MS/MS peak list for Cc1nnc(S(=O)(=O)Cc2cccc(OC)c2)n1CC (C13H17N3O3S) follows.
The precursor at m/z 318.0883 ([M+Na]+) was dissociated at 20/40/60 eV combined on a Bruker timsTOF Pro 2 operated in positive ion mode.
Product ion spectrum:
(77.0391 | 7) [C6H5+] / (78.0459 | 9) [C6H6+] / (91.0543 | 18) [C7H7+] / (93.0426 | 4) / (98.0973 | 5) / (109.0280 | 15) / (121.0656 | 48) [C8H9O+] / (185.0690 | 8) / (235.1059 | 3) / (235.1125 | 3) / (318.0891 | 100) [C13H17N3NaO3S+]
CCS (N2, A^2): 167.6
